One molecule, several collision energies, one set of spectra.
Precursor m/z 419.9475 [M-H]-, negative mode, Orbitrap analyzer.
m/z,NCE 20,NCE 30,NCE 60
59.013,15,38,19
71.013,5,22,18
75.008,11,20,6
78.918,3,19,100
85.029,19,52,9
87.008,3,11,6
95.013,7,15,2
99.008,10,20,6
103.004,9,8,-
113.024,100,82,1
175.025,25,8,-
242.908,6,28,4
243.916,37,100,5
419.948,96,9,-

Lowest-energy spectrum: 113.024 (C5H5O3-) on top. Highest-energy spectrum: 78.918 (Br-) on top.
- Annotate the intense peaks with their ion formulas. 243.916 C8H4BrClNO-, 175.025 C6H7O6-, 113.024 C5H5O3-, 99.008 C4H3O3-, 95.013 C5H3O2-, 87.008 C3H3O3-, 85.029 C4H5O2-, 78.918 Br-
- Chemical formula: C14H13BrClNO7
- Which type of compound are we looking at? Organic oxygen compounds > Organooxygen compounds > Carbohydrates and carbohydrate conjugates
- Resolved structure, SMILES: O=C(O)C1OC(Oc2c[nH]c3ccc(Br)c(Cl)c23)C(O)C(O)C1O
